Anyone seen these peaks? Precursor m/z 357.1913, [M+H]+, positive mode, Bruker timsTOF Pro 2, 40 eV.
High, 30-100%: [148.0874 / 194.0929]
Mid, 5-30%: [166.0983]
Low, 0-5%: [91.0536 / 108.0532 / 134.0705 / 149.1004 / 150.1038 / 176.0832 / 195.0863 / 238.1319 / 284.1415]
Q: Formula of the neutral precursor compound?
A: C19H24N4O3
Q: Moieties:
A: carboxylic acid, amide, benzene ring, pyrrolidine, pyrazole
Q: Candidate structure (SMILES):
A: CCN(Cc1ccccc1)C(=O)C1CCC(C(=O)O)N1c1cnn(C)c1
